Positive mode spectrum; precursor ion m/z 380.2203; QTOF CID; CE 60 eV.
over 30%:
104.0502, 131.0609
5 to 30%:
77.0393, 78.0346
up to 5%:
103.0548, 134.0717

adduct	[M+H]+
formula	C20H25N7O
precursor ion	C20H26N7O+
fragments	131.0609 C8H7N2+, 78.0346 C5H4N+
name	N,4,5-trimethyl-6-[(3R)-3-[({pyrazolo[1,5-a]pyridin-4-yl}methyl)amino]pyrrolidin-1-yl]pyrimidine-2-carboxamide
smiles	CNC(=O)c1nc(C)c(C)c(N2CCC(NCc3cccn4nccc34)C2)n1
